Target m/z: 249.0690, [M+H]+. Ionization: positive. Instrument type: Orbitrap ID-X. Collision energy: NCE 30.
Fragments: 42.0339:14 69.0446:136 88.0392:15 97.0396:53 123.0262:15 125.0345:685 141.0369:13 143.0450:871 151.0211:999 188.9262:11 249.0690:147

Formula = C12H12N2O2S
Smiles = CSc1ccc(C(=O)c2[nH]c(=O)[nH]c2C)cc1
Name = Enoximone
